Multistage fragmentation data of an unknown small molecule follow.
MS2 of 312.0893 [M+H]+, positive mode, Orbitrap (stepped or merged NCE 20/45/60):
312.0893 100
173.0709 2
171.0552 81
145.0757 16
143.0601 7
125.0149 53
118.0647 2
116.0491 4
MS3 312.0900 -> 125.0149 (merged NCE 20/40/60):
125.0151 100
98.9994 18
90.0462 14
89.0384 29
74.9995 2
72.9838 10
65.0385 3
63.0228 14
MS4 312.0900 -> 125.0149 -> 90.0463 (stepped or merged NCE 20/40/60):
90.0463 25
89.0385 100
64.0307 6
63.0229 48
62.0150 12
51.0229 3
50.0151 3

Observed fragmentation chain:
C17H15ClN3O+ -(C10H9N3O)-> C7H6Cl+ -(Cl)-> C7H6+
1. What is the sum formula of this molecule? C17H14ClN3O
2. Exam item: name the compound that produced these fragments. N-[(3-CHLOROPHENYL)METHYL]-1-(PYRIDIN-3-YL)-1H-PYRROLE-2-CARBOXAMIDE
3. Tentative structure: O=C(NCc1cccc(Cl)c1)c1cccn1-c1cccnc1
